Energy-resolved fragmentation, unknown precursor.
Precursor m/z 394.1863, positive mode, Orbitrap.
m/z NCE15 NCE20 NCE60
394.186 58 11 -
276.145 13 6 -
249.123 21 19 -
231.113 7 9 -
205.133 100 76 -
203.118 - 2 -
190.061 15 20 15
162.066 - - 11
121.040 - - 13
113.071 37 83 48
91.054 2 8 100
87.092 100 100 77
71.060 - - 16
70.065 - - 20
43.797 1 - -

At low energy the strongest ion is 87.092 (C4H11N2+), but at high energy 91.054 (C7H7+) outgrows it.
Question: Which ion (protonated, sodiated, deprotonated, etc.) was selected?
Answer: [M+H]+
Question: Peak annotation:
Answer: 276.145 C13H18N5O2+; 205.133 C12H17N2O+; 190.061 C9H8N3O2+; 162.066 C8H8N3O+; 121.040 C6H5N2O+; 113.071 C5H9N2O+; 91.054 C7H7+; 87.092 C4H11N2+
Question: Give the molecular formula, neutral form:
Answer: C21H23N5O3
Question: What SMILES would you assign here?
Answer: Cn1cc(NC(=O)N2CCN(C(=O)Cc3ccccc3)CC2)c(-c2ccco2)n1
